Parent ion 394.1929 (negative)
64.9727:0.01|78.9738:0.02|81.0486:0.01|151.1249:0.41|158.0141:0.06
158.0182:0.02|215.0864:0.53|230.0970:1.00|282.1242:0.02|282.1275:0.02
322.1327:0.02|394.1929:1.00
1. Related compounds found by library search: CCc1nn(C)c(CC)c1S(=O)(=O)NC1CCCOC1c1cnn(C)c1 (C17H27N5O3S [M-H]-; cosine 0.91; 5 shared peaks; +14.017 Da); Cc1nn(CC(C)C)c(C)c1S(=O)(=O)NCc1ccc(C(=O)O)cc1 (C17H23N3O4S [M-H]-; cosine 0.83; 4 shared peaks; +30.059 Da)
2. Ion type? [M-H]-
3. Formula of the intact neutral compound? C18H29N5O3S
4. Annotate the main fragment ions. 230.0970 C9H16N3O2S-, 151.1249 C9H15N2-
5. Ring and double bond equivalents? 7
6. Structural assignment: C1(NS(=O)(=O)c2c(C)nn(CC(C)C)c2C)CCCOC1c1cnn(C)c1
7. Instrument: Bruker timsTOF Pro 2
8. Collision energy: 40 eV
9. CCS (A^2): 195.2
